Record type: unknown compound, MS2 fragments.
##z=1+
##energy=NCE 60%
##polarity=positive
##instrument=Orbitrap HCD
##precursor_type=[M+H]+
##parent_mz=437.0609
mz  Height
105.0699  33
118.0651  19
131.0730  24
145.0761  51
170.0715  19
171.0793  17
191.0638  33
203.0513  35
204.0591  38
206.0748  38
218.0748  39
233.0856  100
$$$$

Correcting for [M+H]+, the parent compound comes out at 437.0609 - 1.0073 = 436.0536 Da.
Mass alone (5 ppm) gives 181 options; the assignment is C19H18Cl2N4O2S, error +2.0 ppm, RDBE 12.
The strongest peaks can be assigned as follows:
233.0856 C11H13N4S+, loss of C8H6Cl2O2
218.0748 C11H12N3S+, loss of C8H7Cl2NO2
206.0748 C10H12N3S+, loss of C9H7Cl2NO2
204.0591 C10H10N3S+, loss of C9H9Cl2NO2
170.0715 C10H8N3+, loss of C9H11Cl2NO2S
Cleavage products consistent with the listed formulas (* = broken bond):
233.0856 *NCc1nnc(SC)n1-c1cccc(C)c1
218.0748 *Cc1nnc(SC)n1-c1cccc(C)c1
206.0748 *c1nnc(SC)n1-c1cccc(C)c1
204.0591 *c1nnc(SC)n1-c1cccc(C)c1
So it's CSc1nnc(CNC(=O)COc2ccc(Cl)cc2Cl)n1-c1cccc(C)c1, which fits C19H18Cl2N4O2S.
